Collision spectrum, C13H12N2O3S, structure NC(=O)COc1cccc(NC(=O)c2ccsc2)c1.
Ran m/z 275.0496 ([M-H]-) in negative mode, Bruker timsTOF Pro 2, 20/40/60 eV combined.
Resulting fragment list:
m/z	abundance
275.050	100.0
217.044	95.9
134.025	73.6
218.028	67.7
216.012	47.1
217.019	32.7
133.041	23.6
184.040	21.5
Collision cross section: 163.8
